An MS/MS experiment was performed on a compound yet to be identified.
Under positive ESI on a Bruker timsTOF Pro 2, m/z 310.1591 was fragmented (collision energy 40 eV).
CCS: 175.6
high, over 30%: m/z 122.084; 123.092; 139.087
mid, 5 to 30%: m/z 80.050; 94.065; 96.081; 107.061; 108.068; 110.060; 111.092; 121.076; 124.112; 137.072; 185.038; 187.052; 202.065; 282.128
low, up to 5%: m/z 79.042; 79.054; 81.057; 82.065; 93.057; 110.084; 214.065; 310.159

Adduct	[M+H]+
Formula	C15H23N3O2S
Smiles	CN(C)c1ccc(S(=O)(=O)N2CCCC2C2CCC2)cn1
